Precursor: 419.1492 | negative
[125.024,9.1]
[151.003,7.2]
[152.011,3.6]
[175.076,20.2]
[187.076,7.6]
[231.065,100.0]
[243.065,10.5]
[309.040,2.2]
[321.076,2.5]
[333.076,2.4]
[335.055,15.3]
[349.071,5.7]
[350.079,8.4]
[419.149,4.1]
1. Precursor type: [M-H]-
2. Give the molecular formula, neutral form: C25H24O6
3. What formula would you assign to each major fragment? 350.079 C20H14O6-, 335.055 C19H11O6-, 243.065 C14H11O4-, 231.065 C13H11O4-, 175.076 C11H11O2-
4. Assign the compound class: Phenylpropanoids and polyketides / Flavonoids
5. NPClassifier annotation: Shikimates and Phenylpropanoids / Flavonoids
6. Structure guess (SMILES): CC(C)=CCc1c(-c2ccc(O)c3c2OC(C)(C)C=C3)oc2cc(O)cc(O)c2c1=O
7. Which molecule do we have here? Kuwanon A
8. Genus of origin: Morus
9. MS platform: Orbitrap ID-X
10. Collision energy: 45% (normalized)
